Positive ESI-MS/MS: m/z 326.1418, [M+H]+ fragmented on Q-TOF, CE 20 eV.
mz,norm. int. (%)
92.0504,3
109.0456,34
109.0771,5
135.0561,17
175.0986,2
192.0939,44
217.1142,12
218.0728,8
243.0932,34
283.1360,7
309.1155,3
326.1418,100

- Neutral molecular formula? C17H16FN5O
- Mass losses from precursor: H3N (ammonia) to 309.1155
- Are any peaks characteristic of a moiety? 109.0456 = fluorobenzyl
- Please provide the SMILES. O=C(NCc1cccnc1)Nc1ccnn1Cc1ccccc1F
